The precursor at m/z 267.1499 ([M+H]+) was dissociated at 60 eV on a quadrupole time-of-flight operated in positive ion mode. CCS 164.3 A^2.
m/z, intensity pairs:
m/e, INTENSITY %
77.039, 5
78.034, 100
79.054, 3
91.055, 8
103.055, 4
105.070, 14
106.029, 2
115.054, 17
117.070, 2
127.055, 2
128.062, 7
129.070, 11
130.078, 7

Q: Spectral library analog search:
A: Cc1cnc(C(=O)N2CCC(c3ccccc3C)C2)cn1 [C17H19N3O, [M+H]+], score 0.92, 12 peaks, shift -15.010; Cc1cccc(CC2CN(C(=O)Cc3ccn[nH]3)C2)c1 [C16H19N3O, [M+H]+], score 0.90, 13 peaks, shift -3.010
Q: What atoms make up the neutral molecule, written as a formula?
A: C17H18N2O
Q: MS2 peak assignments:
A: 129.070 C10H9+, 115.054 C9H7+, 105.070 C8H9+, 91.055 C7H7+, 78.034 C5H4N+
Q: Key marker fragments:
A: 91.055 = benzyl/tropylium, 77.039 = phenyl
Q: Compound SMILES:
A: Cc1ccccc1C1CCN(C(=O)c2ccccn2)C1
